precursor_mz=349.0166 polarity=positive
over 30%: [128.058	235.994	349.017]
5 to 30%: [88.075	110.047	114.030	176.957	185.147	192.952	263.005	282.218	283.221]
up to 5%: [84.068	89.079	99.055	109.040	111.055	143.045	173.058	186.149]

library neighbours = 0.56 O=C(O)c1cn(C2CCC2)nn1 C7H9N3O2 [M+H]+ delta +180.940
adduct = [M+H]+
formula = C11H10ClFN4O4S
precursor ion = C11H11ClFN4O4S+
fragments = 235.994 C8H8ClFNO2S+; 192.952 C6H3ClFO2S+; 176.957 C6H3ClFOS+
groups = carboxylic acid, sulfonamide, benzene ring, aryl fluoride, aryl chloride
smiles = O=C(O)c1cn(CCNS(=O)(=O)c2ccc(F)c(Cl)c2)nn1
instrument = Orbitrap ID-X
collision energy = NCE 20
